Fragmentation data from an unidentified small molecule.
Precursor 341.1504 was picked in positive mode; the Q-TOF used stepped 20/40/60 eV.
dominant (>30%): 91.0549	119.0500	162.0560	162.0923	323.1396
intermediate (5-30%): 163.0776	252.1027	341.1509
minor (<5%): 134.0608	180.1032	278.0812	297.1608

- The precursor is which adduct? [M+H]+
- Neutral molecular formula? C19H20N2O4
- Assigned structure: CN(C)C(=O)c1cccc(COC(=O)c2cc3c([nH]c2=O)CCC3)c1
- Identify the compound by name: [3-(dimethylcarbamoyl)phenyl]methyl 2-oxo-1H,2H,5H,6H,7H-cyclopenta[b]pyridine-3-carboxylate
